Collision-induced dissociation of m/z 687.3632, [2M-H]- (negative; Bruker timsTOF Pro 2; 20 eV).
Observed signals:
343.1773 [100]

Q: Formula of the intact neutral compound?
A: C18H24N4O3
Q: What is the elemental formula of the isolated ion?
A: C36H47N8O6-
Q: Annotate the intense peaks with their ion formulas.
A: 343.1773 C18H23N4O3-
